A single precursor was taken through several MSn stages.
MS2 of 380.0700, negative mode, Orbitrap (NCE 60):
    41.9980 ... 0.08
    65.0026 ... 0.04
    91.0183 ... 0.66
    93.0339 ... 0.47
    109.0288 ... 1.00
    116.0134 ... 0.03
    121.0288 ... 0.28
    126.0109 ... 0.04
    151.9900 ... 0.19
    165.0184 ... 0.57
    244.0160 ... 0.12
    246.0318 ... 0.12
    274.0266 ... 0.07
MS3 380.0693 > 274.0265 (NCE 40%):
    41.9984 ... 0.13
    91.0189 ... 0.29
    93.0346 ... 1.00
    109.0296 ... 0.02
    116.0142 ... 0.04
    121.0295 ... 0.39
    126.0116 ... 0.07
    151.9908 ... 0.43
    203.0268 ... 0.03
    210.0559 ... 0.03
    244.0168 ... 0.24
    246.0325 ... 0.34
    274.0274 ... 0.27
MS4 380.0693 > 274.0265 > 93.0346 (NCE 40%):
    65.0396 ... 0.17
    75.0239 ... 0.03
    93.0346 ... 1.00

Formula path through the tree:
C21H15ClNO4- -(C7H6O)-> C14H9ClNO3- -(C8H4ClNO2)-> C6H5O-
adduct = [M-H]-
formula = C21H16ClNO4
smiles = O=C(Nc1ccc(Cl)cc1C(O)c1ccccc1)c1ccc2c(c1)OCO2
name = N-{4-chloro-2-[hydroxy(phenyl)methyl]phenyl}-1,3-benzodioxole-5-carboxamide
